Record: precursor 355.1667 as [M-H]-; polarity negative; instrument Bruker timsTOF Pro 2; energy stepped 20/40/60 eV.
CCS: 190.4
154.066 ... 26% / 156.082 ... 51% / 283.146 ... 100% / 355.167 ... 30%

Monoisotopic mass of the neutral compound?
356.1736
From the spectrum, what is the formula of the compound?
C20H24N2O4
Neutral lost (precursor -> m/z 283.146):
C3H4O2
Substructures:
carboxylic acid, amide, benzene ring
Write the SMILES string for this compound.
Cn1c(C(=O)N(CCC(=O)O)C2CCOCC2)ccc1-c1ccccc1
